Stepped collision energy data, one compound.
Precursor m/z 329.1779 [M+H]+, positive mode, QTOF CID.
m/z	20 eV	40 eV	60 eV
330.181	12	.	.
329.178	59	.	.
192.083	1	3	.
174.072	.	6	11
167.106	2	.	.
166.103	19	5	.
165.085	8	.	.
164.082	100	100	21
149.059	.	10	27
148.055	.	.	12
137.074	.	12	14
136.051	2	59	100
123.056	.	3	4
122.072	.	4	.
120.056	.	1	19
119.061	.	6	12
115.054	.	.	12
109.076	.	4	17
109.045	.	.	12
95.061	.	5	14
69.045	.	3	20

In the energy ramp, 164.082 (C8H10N3O+) starts as the base peak and 136.051 (C6H6N3O+) ends as it.
FRAGMENTS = 174.072 C11H9FN+, 166.103 C10H13FN+, 164.082 C8H10N3O+, 149.059 C7H7N3O+, 148.055 C9H7FN+, 136.051 C6H6N3O+, 119.061 C7H7N2+, 115.054 C9H7+
FORMULA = C18H21FN4O
SMILES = Cc1cc(F)cc2c1CN(C(=O)Nc1cn(C)nc1C1CC1)CC2
